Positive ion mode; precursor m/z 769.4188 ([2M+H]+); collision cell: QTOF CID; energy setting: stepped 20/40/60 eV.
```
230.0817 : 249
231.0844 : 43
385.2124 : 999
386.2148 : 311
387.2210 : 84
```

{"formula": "C22H28N2O4", "smiles": "CCCCN1C(=O)c2ccc(C(=O)N3CCC(C4CCOC4)CC3)cc2C1=O", "name": "2-butyl-5-[4-(oxolan-3-yl)piperidine-1-carbonyl]-2,3-dihydro-1H-isoindole-1,3-dione"}
